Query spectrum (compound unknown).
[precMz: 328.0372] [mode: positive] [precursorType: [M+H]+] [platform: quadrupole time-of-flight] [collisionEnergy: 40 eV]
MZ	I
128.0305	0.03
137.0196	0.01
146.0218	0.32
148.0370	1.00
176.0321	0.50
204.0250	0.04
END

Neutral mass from [M+H]+: 328.0372 - 1.0073 = 327.0299 Da.
91 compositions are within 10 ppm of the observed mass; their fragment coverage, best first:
C21H4F3N +1.0 ppm, 100%
C12H7F2N3O6 -1.1 ppm, 100%
C11H2F5N7 +2.3 ppm, 100%
C13H8F3N3O2S +3.0 ppm, 100%
C13H8F3N3O2S and C21H4F3N explain the fragments about equally well. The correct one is C13H8F3N3O2S (+3.0 ppm, RDBE 10).
Observed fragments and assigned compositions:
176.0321 C7H5F3NO+, loss of C6H4N2OS
148.0370 C6H5F3N+, loss of C7H4N2O2S
146.0218 C6H3F3N+, loss of C7H6N2O2S
128.0305 C6H4F2N+, loss of C7H5FN2O2S
Which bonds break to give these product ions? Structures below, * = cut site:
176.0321 *Cn1cccc(C(F)(F)F)c1=O
Spectrum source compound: O=c1c(C(F)(F)F)cccn1Cc1nc(-c2ccsc2)no1, C13H8F3N3O2S.
